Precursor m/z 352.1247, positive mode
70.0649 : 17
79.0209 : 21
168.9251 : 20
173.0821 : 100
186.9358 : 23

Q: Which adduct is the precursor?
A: [M+Na]+
Q: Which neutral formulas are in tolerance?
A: C16H22F2NO2P (-0.4 ppm), C15H18F3N3O2 (+1.1 ppm), C12H28ClN3OS2 (-2.3 ppm), C14H23ClF3NO2 (-4.4 ppm); 26 CHNOPSFCl formulas within 5 ppm
Q: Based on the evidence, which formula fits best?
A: C15H18F3N3O2
Q: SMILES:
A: CN(C)C(=O)C1CCCN1C(=O)Cc1cccc(C(F)(F)F)n1
Q: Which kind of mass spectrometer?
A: Orbitrap ID-X
Q: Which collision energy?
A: 60% (normalized)
